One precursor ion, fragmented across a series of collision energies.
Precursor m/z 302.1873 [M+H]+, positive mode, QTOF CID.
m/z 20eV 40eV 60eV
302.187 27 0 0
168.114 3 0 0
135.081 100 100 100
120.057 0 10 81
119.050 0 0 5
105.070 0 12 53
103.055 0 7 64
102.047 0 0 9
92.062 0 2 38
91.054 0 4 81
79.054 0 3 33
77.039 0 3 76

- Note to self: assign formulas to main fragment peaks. 135.081 C9H11O+, 120.057 C6H6N3+, 105.070 C8H9+, 103.055 C8H7+, 92.062 C7H8+, 91.054 C7H7+, 79.054 C6H7+, 77.039 C6H5+
- Assigned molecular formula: C17H23N3O2
- What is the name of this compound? 5-(cyclopentylmethyl)-N-[(3-methoxy-4-methylphenyl)methyl]-1,3,4-oxadiazol-2-amine
- In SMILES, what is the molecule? COc1cc(CNc2nnc(CC3CCCC3)o2)ccc1C
